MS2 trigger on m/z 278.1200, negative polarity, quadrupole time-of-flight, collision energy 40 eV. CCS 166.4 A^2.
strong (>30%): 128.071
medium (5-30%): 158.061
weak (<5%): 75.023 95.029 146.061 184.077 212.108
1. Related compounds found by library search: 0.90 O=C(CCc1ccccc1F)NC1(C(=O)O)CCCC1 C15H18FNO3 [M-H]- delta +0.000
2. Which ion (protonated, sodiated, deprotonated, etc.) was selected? [M-H]-
3. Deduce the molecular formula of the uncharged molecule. C15H18FNO3
4. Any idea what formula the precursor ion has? C15H17FNO3-
5. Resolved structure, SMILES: CC(C(=O)N1CCCCC1C(=O)O)c1ccccc1F
